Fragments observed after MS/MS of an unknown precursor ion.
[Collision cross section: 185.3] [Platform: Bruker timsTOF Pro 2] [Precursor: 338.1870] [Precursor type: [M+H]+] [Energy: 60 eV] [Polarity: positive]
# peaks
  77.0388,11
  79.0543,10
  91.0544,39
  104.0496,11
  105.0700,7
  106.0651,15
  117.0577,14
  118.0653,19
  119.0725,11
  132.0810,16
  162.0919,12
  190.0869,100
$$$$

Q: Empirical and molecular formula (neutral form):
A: C20H23N3O2
Q: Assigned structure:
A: C(c1ccccn1)N(C(=O)c1ccc(N2CCOCC2)cc1)C1CC1
